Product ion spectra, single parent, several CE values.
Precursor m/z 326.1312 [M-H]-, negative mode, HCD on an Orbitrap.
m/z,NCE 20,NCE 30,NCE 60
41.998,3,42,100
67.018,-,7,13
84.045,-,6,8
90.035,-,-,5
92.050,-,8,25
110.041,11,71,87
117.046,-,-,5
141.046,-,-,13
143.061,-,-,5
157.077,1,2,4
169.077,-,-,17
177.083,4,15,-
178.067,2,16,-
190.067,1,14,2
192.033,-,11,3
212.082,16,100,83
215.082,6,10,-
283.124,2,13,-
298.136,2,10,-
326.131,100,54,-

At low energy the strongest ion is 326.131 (C18H17FN3O2-), but at high energy 41.998 (CNO-) outgrows it.
{"fragments": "283.124 C17H16FN2O-, 215.082 C12H11N2O2-, 212.082 C12H10N3O-, 177.083 C10H10FN2-, 169.077 C11H9N2-, 141.046 C9H5N2-, 110.041 C6H5FN-, 92.050 C6H6N-", "formula": "C18H18FN3O2", "smiles": "O=C(Nc1cccc(F)c1)NC1CCCN(c2ccccc2)C1=O"}
